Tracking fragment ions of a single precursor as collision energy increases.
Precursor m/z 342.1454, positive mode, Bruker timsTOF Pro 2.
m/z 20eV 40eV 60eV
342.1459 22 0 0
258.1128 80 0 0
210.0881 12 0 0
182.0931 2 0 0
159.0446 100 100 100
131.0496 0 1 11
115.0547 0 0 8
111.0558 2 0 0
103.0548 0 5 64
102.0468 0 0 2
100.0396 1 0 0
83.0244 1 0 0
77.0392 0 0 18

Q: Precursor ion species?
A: [M+H]+
Q: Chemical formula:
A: C18H19N3O4
Q: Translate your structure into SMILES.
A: COC1CC(c2nc(C)no2)N(C(=O)c2oc3ccccc3c2C)C1
Q: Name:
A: 5-[(2R,4R)-4-methoxy-1-(3-methyl-1-benzofuran-2-carbonyl)pyrrolidin-2-yl]-3-methyl-1,2,4-oxadiazole
